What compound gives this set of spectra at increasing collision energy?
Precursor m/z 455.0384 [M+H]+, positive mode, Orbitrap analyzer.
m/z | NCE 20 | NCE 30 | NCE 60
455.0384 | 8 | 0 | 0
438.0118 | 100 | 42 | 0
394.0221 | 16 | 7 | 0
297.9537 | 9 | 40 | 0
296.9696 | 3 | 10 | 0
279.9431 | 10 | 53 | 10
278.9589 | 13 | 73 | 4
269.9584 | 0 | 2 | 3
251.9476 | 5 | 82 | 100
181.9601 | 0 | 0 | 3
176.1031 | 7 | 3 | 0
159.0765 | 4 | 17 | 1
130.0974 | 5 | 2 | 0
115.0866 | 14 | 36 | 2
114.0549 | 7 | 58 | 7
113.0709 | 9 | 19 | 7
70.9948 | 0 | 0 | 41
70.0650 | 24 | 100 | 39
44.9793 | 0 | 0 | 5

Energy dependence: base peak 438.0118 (C17H17BrN3O4S+) at low CE -> 251.9476 (C10H7BrNS+) at high CE.
1. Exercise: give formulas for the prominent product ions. 438.0118 C17H17BrN3O4S+; 394.0221 C16H17BrN3O2S+; 296.9696 C11H10BrN2OS+; 279.9431 C11H7BrNOS+; 278.9589 C11H8BrN2S+; 251.9476 C10H7BrNS+; 159.0765 C6H11N2O3+; 115.0866 C5H11N2O+
2. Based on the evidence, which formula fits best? C17H19BrN4O4S
3. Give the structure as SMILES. NC(=O)NCCCC(NC(=O)Cc1csc(-c2cccc(Br)c2)n1)C(=O)O
